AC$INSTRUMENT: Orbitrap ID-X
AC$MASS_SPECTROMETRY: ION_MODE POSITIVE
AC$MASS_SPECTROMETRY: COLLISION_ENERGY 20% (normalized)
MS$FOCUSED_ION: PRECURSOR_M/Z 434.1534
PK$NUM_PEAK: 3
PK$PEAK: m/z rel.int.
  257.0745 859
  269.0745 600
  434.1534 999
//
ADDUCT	[M+H]+
FORMULA	C24H23N3O3S
SMILES	c1cnc2c(c1)C(=O)N(CC)c1ccc(CNC(=O)COc3cccc(C)c3)cc1S2
NAME	N-[(6-ETHYL-5-OXO-5,6-DIHYDROPYRIDO[2,3-B][1,5]BENZOTHIAZEPIN-9-YL)METHYL]-2-(3-METHYLPHENOXY)ACETAMIDE
